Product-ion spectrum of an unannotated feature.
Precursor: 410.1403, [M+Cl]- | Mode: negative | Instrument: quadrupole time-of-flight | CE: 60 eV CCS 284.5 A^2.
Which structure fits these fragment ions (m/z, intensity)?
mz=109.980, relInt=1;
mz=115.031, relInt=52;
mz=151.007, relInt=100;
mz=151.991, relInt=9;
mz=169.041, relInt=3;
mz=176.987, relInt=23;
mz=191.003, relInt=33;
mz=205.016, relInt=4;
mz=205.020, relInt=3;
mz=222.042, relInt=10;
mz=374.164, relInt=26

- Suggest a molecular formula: C20H26ClN3O2
- 2D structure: N#Cc1ccc(NC(=O)CCN2CCC(OC3CCCC3)CC2)cc1Cl
